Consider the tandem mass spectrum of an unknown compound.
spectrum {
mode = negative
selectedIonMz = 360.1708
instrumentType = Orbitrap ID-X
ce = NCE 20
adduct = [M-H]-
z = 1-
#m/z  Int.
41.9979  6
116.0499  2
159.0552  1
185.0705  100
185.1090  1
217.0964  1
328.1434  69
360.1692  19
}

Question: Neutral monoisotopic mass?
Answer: 361.1790
Question: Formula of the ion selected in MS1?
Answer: C22H22N3O2-
Question: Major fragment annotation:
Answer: 328.1434 C21H18N3O-, 185.0705 C11H9N2O-, 41.9979 CNO-
Question: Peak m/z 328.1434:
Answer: C21H18N3O-
Question: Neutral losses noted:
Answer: CH4O (methanol) to 328.1434
Question: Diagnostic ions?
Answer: 41.9979 = cyanate
Question: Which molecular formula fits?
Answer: C22H23N3O2
Question: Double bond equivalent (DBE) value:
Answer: 13
Question: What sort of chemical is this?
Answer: Indoles and derivatives / Indolecarboxylic acids and derivatives
Question: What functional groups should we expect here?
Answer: amide, methoxy, benzene ring, indole
Question: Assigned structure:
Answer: c12ccccc1c(CCNC(=O)c1cc3ccccc3n1CCOC)c[nH]2
